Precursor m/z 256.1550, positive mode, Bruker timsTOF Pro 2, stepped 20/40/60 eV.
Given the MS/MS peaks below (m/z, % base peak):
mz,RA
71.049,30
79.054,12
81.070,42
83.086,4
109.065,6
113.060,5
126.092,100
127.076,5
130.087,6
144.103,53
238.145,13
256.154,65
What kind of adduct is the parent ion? [M+H]+. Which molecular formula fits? C13H21NO4. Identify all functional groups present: carboxylic acid; amide. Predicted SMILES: O=C(CC1CCCO1)NC1CCC(C(=O)O)CC1.
